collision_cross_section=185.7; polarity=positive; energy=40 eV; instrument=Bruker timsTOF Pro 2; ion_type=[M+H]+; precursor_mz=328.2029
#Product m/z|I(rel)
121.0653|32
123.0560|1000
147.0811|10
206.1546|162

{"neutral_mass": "327.1947", "formula": "C19H25N3O2", "fragments": "206.1546 C13H20NO+; 123.0560 C6H7N2O+; 121.0653 C8H9O+", "name": "1-(4,5-dimethyl-1H-pyrazole-3-carbonyl)-4-[(2-methoxyphenyl)methyl]piperidine", "smiles": "COc1ccccc1CC1CCN(C(=O)c2n[nH]c(C)c2C)CC1"}
